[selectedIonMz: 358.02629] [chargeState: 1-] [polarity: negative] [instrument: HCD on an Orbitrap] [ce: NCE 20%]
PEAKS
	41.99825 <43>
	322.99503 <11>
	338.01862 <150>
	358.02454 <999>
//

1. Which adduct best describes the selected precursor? [M-H]-
2. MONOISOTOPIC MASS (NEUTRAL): 359.0336
3. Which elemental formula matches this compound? C16H10ClF4NO2
4. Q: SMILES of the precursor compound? COc1ccc(Cl)cc1C1(F)C(=O)Nc2cc(C(F)(F)F)ccc21
5. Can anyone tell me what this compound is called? Flindokalner
